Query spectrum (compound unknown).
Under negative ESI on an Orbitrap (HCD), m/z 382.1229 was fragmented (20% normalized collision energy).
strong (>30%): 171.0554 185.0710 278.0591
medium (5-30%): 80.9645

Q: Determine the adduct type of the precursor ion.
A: [M-H]-
Q: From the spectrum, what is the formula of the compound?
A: C20H21N3O3S
Q: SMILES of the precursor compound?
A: c1ccccc1-c1ccc(=O)n(CCNS(=O)(=O)CCc2ccccc2)n1
